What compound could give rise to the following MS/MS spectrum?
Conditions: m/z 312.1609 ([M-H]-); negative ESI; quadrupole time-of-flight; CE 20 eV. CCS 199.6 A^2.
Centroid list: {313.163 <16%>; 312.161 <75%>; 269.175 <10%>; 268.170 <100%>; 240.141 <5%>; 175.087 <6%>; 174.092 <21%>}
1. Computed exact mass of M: 313.1678
2. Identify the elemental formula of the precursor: C19H22NO3-
3. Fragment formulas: 268.170 C18H22NO-; 240.141 C16H18NO-; 174.092 C11H12NO-
4. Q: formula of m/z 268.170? C18H22NO-
5. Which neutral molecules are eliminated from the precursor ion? CO2 (carbon dioxide) to 268.170
6. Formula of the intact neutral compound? C19H23NO3
7. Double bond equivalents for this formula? 9
8. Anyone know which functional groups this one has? carboxylic acid, amide, benzene ring, pyrrolidine
9. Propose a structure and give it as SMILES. O=C(O)C1CN(C(=O)c2ccc(C3CCC3)cc2)CC1C1CC1
10. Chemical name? (3R,4R)-1-(4-cyclobutylbenzoyl)-4-cyclopropylpyrrolidine-3-carboxylic acid
